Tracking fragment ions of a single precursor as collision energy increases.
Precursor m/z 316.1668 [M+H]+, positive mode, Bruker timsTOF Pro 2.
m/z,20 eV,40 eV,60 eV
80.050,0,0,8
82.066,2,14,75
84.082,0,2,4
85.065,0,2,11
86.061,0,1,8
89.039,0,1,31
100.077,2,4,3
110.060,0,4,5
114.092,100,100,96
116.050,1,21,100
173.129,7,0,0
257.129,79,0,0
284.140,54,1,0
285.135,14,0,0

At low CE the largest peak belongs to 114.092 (C6H12NO+); by high CE, 116.050 (C8H6N+) is largest.
Formula:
C17H21N3O3
Known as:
1-[2-(4-cyanophenyl)acetyl]-2-(methoxymethyl)-N-methylpyrrolidine-2-carboxamide
Q: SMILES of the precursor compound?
CNC(=O)C1(COC)CCCN1C(=O)Cc1ccc(C#N)cc1
